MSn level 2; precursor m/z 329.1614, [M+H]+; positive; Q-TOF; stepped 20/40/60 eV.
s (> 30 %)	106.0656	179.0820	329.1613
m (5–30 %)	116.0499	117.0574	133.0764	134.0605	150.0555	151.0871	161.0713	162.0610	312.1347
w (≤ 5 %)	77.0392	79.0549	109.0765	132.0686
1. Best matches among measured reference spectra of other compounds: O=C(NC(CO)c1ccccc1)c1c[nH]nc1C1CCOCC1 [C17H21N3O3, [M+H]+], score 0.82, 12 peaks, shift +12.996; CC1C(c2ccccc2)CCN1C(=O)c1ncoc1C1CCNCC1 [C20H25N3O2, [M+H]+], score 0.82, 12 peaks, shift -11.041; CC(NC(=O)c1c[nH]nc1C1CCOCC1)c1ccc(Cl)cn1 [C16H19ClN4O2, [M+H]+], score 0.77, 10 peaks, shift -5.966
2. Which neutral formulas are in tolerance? C9H22ClFN8O2 (+0.9 ppm), C11H26Cl2N6O (-1.2 ppm), C14H21FN4O4 (-1.7 ppm), C17H20N4O3 (+1.8 ppm); 45 CHNOPSFCl formulas within 10 ppm
3. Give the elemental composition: C17H20N4O3
4. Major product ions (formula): 312.1347 C17H18N3O3+; 179.0820 C9H11N2O2+; 161.0713 C9H9N2O+; 151.0871 C8H11N2O+; 134.0605 C8H8NO+; 133.0764 C8H9N2+; 117.0574 C8H7N+; 106.0656 C7H8N+
5. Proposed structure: CC(=O)Nc1cccc(NC(=O)c2ncoc2C2CCNCC2)c1
